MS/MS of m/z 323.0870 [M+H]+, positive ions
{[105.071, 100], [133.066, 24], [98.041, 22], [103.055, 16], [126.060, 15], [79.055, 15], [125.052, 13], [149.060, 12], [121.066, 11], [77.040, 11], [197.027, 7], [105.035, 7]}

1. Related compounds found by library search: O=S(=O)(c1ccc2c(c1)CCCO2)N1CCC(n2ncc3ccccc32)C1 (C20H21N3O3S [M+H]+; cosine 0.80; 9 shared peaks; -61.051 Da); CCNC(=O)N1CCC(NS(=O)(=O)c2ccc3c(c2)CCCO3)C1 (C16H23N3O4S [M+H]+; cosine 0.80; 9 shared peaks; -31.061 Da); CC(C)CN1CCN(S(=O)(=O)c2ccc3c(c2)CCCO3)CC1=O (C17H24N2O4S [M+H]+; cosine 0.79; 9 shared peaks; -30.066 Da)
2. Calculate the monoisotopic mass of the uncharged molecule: 322.0787
3. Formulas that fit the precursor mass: C14H14N2O7 (-1.2 ppm), C15H15FN2O3S (+3.0 ppm), C12H20Cl2N4S (+3.6 ppm); 88 CHNOPSFCl formulas within 10 ppm
4. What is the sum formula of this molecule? C15H15FN2O3S
5. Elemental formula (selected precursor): C15H16FN2O3S+
6. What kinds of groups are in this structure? sulfonamide, benzene ring, pyridine, aryl fluoride
7. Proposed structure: CC1Cc2cccc(S(=O)(=O)N(C)c3ccc(F)cn3)c2O1
8. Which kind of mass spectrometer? Bruker timsTOF Pro 2
9. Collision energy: 40 eV
10. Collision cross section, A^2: 163.1
